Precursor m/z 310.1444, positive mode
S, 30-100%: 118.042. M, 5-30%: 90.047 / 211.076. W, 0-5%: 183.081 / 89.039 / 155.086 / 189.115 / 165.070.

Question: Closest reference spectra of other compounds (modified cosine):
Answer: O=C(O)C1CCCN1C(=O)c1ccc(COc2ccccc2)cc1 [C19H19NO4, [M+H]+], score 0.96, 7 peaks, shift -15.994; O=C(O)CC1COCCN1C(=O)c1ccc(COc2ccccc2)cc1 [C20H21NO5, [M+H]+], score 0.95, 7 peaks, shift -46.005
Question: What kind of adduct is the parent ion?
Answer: [M+H-NH3]+
Question: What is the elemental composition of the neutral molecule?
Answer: C19H22N2O3
Question: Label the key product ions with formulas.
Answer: 211.076 C14H11O2+; 183.081 C13H11O+; 118.042 C8H6O+; 90.047 C7H6+; 89.039 C7H5+
Question: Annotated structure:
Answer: CC(C)(CNC(=O)c1ccc(COc2ccccc2)cc1)C(N)=O
Question: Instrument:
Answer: Bruker timsTOF Pro 2
Question: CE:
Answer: 40 eV
Question: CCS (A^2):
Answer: 182.4
